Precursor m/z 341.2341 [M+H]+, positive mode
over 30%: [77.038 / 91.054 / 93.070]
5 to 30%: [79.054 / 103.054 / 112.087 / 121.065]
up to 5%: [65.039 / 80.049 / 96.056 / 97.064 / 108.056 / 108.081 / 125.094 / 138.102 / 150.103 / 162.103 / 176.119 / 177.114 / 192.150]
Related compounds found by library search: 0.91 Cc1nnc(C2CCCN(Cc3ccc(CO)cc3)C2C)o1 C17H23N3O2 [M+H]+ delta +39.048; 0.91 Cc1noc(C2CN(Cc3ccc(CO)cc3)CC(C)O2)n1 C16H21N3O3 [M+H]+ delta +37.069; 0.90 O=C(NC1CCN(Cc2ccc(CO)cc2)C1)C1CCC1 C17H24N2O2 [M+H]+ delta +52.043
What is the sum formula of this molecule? C20H28N4O
Fragment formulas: 150.103 C8H12N3+, 121.065 C8H9O+, 112.087 C5H10N3+, 103.054 C8H7+, 93.070 C7H9+, 91.054 C7H7+, 79.054 C6H7+, 77.038 C6H5+
Structure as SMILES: CC(C)c1n[nH]c(C2CN(Cc3ccc(CO)cc3)CC2C2CC2)n1
Instrument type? Bruker timsTOF Pro 2
Energy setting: 60 eV
Collision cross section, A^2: 187.6
